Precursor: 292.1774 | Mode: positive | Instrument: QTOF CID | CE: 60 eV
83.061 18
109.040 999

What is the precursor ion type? [M+H]+
Formulas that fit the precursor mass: C11H22FN5O3 (-1.9 ppm), C14H21N5O2 (+2.1 ppm), C12H26N3O3P (-3.6 ppm); 9 CHNOPSFCl formulas within 10 ppm
Determine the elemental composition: C14H21N5O2
Assign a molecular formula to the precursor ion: C14H22N5O2+
How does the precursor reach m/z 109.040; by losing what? C9H17N3O
Please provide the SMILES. CCn1nc(C)cc1C(=O)NCc1noc(C(C)(C)C)n1
Which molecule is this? N-[(5-tert-butyl-1,2,4-oxadiazol-3-yl)methyl]-1-ethyl-3-methyl-1H-pyrazole-5-carboxamide
